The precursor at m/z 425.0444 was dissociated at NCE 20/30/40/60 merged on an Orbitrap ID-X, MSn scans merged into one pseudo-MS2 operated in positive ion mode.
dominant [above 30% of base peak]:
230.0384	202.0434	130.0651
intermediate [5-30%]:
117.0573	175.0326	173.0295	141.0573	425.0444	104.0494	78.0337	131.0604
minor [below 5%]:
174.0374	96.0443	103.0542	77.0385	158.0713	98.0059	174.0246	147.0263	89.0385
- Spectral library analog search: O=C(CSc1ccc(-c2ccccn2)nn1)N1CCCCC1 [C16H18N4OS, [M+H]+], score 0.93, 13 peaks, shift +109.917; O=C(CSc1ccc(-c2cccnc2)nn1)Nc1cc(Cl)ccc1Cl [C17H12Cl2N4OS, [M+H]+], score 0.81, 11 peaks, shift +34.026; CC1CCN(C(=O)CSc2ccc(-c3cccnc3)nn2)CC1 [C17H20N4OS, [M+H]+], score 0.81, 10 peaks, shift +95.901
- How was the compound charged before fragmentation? [M+H]+
- Formulas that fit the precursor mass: C18H12ClF3N4OS (-0.3 ppm), C23H8F4O4 (+3.0 ppm), C12H17Cl2F3N4O3S (+4.9 ppm); 161 CHNOPSFCl formulas within 5 ppm
- Molecular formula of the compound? C18H12ClF3N4OS
- Major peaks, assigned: 230.0384 C11H8N3OS+, 202.0434 C10H8N3S+, 78.0337 C5H4N+
- Proposed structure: O=C(CSc1ccc(-c2ccccn2)nn1)Nc1cc(C(F)(F)F)ccc1Cl
